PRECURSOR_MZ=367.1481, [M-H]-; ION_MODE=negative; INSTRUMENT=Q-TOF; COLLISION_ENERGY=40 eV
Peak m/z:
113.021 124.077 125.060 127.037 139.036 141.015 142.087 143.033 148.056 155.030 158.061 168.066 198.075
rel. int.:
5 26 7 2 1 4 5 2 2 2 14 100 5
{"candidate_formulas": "C18H22F2N2O4 (+1.7 ppm), C15H29ClN2O4S (+4.7 ppm), C21H21FN2O3 (+4.8 ppm), C12H25ClN6O5 (-5.8 ppm), C21H24ClF3 (+9.5 ppm); 82 CHNOPSFCl formulas within 10 ppm", "formula": "C18H22F2N2O4", "fragments": "168.066 C8H10NO3-, 158.061 C10H8NO-, 125.060 C7H9O2-, 124.077 C7H10NO-, 113.021 C6H3F2-", "smiles": "O=C(O)C1CCC(NC(=O)N2CCOC(c3ccc(F)c(F)c3)C2)CC1", "name": "4-{[2-(3,4-difluorophenyl)morpholine-4-carbonyl]amino}cyclohexane-1-carboxylic acid"}
